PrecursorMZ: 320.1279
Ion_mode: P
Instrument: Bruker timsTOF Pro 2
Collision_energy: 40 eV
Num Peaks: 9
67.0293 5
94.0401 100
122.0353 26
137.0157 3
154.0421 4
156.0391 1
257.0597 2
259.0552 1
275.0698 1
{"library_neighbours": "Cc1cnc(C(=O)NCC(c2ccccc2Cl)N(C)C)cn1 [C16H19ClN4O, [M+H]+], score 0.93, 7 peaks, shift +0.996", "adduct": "[M+H]+", "formula": "C15H18ClN5O", "smiles": "CN(C)C(CNC(=O)c1nccnc1N)c1ccccc1Cl"}
